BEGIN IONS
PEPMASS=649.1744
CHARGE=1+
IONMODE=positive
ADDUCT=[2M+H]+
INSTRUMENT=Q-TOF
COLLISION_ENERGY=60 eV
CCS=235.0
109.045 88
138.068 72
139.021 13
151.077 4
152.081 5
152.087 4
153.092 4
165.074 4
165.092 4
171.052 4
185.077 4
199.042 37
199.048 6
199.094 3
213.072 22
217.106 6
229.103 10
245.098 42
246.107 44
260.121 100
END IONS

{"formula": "C16H17FO4S", "precursor_ion": "C32H35F2O8S2+", "rdbe": "8", "name": "1-[(3-fluorophenyl)methanesulfonyl]-4,5-dimethoxy-2-methylbenzene", "smiles": "COc1cc(C)c(S(=O)(=O)Cc2cccc(F)c2)cc1OC"}
